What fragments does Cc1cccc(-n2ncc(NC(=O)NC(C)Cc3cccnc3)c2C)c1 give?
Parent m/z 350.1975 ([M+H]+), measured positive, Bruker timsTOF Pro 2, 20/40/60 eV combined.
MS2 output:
mass/charge | 91.055 | 92.050 | 93.058 | 94.065 | 118.066 | 120.081 | 132.080 | 137.108 | 144.079 | 156.068 | 159.092 | 163.087 | 171.090 | 186.103 | 188.119 | 199.075 | 214.098 | 350.199
Abund | 78 | 114 | 87 | 86 | 52 | 559 | 88 | 69 | 245 | 98 | 81 | 195 | 275 | 62 | 589 | 101 | 788 | 999
annotation | C7H7+ | C6H6N+ | C6H7N+ | C6H8N+ | C8H8N+ | C8H10N+ | - | C8H13N2+ | - | C10H8N2+ | C10H11N2+ | C9H11N2O+ | - | C11H12N3+ | C11H14N3+ | C11H9N3O+ | C12H12N3O+ | C20H24N5O+
Collision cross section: 194.9
